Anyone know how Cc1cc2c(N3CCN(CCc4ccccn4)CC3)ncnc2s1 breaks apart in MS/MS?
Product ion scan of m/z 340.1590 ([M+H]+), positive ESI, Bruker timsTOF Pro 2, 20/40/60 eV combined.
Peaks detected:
strong, > 30 %	192.0596 [C9H10N3S+] 218.0750 [C11H12N3S+] 247.1015 [C12H15N4S+] 340.1592 [C18H22N5S+]
medium, 5–30 %	82.0656 [C5H8N+] 149.0173 [C7H5N2S+] 166.0438 [C7H8N3S+]
weak, ≤ 5 %	80.0502 [C5H6N+] 106.0661 [C7H8N+] 190.0434 [C9H8N3S+] 216.0588 [C11H10N3S+]
